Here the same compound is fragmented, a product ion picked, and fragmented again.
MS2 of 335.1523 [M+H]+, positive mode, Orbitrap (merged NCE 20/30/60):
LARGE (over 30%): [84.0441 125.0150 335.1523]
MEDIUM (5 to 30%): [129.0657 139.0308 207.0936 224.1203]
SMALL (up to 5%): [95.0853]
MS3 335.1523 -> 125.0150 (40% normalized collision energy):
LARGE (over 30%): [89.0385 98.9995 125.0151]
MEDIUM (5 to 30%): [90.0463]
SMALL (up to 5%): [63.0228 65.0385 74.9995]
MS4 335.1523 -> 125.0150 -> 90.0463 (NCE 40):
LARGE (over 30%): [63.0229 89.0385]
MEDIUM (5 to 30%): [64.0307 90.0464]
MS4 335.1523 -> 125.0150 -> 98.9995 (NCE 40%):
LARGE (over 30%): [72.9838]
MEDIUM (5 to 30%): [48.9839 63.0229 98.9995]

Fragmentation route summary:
C18H24ClN2O2+ -(C11H18N2O2)-> C7H6Cl+ -(Cl)-> C7H6+
C18H24ClN2O2+ -(C11H18N2O2)-> C7H6Cl+ -(C2H2)-> C5H4Cl+
formula	C18H23ClN2O2
smiles	O=C1CCC(C(=O)NCC2(c3ccc(Cl)cc3)CCCCC2)N1
